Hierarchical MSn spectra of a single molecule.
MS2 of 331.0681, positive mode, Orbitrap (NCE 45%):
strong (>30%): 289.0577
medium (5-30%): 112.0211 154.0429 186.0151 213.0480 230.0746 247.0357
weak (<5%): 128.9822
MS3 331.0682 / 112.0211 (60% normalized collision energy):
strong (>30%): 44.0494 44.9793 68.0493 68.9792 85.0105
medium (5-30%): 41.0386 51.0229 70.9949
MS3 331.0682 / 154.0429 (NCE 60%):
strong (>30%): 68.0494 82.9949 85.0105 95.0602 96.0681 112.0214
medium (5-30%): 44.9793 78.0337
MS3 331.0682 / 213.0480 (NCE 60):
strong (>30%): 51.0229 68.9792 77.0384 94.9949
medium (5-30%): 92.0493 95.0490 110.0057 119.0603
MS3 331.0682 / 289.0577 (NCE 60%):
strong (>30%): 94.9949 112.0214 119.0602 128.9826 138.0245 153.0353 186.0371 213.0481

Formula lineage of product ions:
C15H15N4OS2+, minus C2H2O gives C13H13N4S2+
Question: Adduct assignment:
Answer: [M+H]+
Question: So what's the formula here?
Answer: C15H14N4OS2
Question: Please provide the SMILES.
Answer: s1c(NC(C)=O)nc(C)c1-c1csc(Nc2ccccc2)n1
